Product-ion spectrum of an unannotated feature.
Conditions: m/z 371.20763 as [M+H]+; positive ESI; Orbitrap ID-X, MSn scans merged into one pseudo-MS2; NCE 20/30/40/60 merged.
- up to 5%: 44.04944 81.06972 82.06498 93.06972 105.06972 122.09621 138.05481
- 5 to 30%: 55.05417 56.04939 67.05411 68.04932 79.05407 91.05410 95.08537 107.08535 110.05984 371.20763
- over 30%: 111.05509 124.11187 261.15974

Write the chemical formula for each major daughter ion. 261.15974 C15H21N2O2+, 124.11187 C8H14N+, 111.05509 C5H7N2O+. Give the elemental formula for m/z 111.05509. C5H7N2O+. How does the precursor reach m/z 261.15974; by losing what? C5H6N2O. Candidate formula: C20H26N4O3. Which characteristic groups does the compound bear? amide, pyrrolidine, pyrimidine. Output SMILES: Cc1cnc(OCC23CCCC2CN(C(=O)Cc2c(C)noc2C)C3)nc1.
